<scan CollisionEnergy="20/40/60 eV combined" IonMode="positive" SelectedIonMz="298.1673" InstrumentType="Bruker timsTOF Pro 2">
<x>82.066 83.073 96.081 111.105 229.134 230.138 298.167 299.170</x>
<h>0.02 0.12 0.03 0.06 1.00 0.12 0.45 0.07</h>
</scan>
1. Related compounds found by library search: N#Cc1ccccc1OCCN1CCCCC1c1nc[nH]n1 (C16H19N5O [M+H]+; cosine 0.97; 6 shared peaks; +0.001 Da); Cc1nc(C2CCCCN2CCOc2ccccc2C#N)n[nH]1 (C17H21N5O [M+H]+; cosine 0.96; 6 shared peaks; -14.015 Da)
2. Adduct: [M+H]+
3. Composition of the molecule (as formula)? C16H19N5O
4. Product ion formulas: 229.134 C14H17N2O+; 111.105 C7H13N+; 96.081 C6H10N+; 83.073 C5H9N+
5. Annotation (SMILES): N#Cc1ccc(OCCN2CCCCC2c2nnc[nH]2)cc1
6. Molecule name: 4-{2-[2-(4H-1,2,4-triazol-3-yl)piperidin-1-yl]ethoxy}benzonitrile
